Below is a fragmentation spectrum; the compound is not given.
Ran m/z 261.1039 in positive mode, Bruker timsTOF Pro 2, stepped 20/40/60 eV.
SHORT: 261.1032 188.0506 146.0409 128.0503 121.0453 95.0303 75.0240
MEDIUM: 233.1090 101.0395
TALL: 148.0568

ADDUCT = [M+H-NH3]+
FORMULA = C14H16FN3O2
SMILES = CCN(CC(N)=O)C(=O)Cc1c[nH]c2ccc(F)cc12
NAME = 2-[N-ethyl-2-(5-fluoro-1H-indol-3-yl)acetamido]acetamide
